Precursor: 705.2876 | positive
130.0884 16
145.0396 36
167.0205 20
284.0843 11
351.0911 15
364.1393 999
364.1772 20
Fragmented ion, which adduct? [2M+Na]+
Monoisotopic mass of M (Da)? 341.1488
Identify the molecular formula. C17H19N5O3
Output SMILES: CC(C)c1nnc(C2CN(C(=O)c3cccc4cn[nH]c34)CCO2)o1
Known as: 7-{2-[5-(propan-2-yl)-1,3,4-oxadiazol-2-yl]morpholine-4-carbonyl}-1H-indazole
MS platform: Bruker timsTOF Pro 2
CE: 60 eV
Collision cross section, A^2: 251.8
